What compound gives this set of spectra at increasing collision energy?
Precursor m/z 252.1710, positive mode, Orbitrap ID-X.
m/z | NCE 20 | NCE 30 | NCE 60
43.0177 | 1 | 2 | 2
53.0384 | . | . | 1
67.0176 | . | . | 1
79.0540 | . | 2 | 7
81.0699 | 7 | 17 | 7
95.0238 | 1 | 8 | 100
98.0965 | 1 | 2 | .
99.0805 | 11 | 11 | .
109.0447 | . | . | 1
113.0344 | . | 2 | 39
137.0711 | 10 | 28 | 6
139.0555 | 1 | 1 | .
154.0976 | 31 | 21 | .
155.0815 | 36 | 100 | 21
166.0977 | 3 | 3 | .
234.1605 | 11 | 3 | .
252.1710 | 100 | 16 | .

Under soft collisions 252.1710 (C13H22N3O2+) leads; under hard collisions 95.0238 (C4H3N2O+) leads.
PRECURSOR_TYPE: [M+H]+. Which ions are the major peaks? 234.1605 C13H20N3O+, 154.0976 C7H12N3O+, 137.0711 C7H9N2O+, 99.0805 C6H11O+, 95.0238 C4H3N2O+, 81.0699 C6H9+. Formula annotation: C13H21N3O2. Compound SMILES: CC(C)n1ccc(C(=O)NCC2CCCCO2)n1.
